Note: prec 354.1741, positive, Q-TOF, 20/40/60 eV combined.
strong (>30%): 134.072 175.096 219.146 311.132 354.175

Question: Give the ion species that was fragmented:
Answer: [M+H]+
Question: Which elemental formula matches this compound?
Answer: C19H20FN5O
Question: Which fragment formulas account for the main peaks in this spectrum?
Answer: 311.132 C17H16FN4O+; 175.096 C9H11N4+
Question: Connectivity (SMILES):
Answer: Cc1nnc(N2CCN(C(=O)Cc3ccccc3F)CC2)c(C#N)c1C
